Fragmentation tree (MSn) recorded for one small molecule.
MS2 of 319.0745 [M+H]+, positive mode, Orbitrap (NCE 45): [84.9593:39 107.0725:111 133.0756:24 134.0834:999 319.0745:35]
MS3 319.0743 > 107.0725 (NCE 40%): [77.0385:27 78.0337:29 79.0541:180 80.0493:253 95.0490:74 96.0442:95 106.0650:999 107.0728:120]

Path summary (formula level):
C15H15N2O4S+ -(C8H6NO4S)-> C7H9N+
{"formula": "C15H14N2O4S", "smiles": "S(=O)(=O)(Nc1cnc2c(c1)CCC2)c1cccc2c1OCO2"}
